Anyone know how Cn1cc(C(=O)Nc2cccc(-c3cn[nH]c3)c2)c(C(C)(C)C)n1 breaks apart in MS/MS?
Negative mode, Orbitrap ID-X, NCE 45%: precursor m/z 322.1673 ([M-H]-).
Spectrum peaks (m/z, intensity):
41.9981 / 4 [CNO-]
137.1079 / 3 [C8H13N2-]
157.0402 / 12
157.0640 / 3 [C9H7N3-]
158.0718 / 6 [C9H8N3-]
184.0511 / 100 [C10H6N3O-]
292.1203 / 6 [C16H14N5O-]
322.1671 / 22 [C18H20N5O-]
